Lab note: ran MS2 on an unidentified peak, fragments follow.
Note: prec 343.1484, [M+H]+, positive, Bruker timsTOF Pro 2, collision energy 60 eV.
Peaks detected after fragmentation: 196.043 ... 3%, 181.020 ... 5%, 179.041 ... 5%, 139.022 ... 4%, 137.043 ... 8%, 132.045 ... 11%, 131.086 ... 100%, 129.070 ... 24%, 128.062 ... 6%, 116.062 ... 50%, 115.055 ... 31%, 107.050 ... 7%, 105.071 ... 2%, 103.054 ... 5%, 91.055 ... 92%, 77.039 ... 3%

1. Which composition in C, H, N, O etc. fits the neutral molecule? C19H22N2O2S
2. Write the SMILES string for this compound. CS(=O)c1ccc(CNC(=O)NCc2ccc3c(c2)CCC3)cc1
